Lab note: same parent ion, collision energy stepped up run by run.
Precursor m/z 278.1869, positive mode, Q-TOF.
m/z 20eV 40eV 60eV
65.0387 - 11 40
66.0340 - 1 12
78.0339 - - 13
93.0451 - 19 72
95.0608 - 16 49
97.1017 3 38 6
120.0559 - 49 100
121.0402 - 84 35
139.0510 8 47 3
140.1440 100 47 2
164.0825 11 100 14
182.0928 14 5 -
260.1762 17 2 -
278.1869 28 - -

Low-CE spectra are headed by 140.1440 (C9H18N+); high-CE spectra are headed by 120.0559 (C6H6N3+).
1. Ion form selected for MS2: [M+H]+
2. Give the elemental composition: C15H23N3O2
3. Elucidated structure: Cc1ccc(C(=O)N(CCO)CC2CCCCC2)nn1
